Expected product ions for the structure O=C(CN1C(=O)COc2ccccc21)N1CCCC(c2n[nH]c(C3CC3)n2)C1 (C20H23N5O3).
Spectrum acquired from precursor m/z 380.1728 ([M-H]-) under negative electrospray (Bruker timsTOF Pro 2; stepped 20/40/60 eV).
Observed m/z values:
major, >30% | 191.1303; 380.1735
moderate, 5-30% | 122.0718
minor, <5% | 121.0637; 134.0722; 148.0403; 189.1148
